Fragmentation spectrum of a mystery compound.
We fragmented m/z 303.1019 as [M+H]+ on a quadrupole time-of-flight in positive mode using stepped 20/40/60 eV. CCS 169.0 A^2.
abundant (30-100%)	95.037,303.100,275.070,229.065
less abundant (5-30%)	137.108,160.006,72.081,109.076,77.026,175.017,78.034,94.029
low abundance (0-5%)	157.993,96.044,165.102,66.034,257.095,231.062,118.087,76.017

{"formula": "C12H18N2O5S", "smiles": "CCOc1ccc(S(=O)(=O)NC(C(=O)O)C(C)C)cn1"}
